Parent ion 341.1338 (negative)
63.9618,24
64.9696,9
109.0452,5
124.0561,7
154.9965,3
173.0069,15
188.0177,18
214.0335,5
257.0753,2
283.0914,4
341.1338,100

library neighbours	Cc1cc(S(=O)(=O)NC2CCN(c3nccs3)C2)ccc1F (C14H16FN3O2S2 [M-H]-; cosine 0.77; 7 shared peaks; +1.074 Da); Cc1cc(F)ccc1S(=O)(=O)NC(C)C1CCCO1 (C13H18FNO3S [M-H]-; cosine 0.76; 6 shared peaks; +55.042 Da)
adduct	[M-H]-
neutral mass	342.1413
candidate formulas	C16H23FN2O3S (-0.8 ppm), C19H19F5 (+1.1 ppm), C10H24FN6O2PS (+2.2 ppm), C10H23ClN6O5 (-2.2 ppm), C17H24FO4P (+4.2 ppm); 31 CHNOPSFCl formulas within 5 ppm
formula	C16H23FN2O3S
fragments	109.0452 C7H6F-, 64.9696 HO2S-, 63.9618 O2S-
smiles	Cc1cc(F)ccc1S(=O)(=O)NC1CCN(C2CCOCC2)C1
instrument	Orbitrap ID-X
collision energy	NCE 20/60 merged
